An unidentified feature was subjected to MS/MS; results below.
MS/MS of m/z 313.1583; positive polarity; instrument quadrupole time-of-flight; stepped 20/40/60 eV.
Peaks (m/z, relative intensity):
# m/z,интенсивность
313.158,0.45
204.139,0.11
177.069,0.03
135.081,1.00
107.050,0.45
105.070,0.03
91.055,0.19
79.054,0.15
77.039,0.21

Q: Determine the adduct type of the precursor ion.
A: [M+H]+
Q: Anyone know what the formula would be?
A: C15H24N2O3S
Q: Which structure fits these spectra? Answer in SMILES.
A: CCNS(=O)(=O)C1CCN(Cc2cccc(OCC)c2)C1
